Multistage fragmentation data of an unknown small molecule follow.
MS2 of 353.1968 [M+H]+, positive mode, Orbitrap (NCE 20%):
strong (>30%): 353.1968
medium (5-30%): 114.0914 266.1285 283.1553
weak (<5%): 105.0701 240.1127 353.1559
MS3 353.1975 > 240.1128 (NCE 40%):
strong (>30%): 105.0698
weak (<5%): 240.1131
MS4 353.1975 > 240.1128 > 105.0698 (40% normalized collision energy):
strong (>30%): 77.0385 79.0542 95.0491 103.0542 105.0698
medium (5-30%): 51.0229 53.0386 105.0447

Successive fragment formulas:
C20H25N4O2+ -(C6H11NO)-> C14H14N3O+ -(C6H5N3O)-> C8H9+
What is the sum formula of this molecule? C20H24N4O2. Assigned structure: c1ccnc2c1n(Cc1cccc(C)c1)c(=O)n2CCNC(=O)C(C)C. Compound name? 2-METHYL-N-(2-{1-[(3-METHYLPHENYL)METHYL]-2-OXO-1H,2H,3H-IMIDAZO[4,5-B]PYRIDIN-3-YL}ETHYL)PROPANAMIDE.
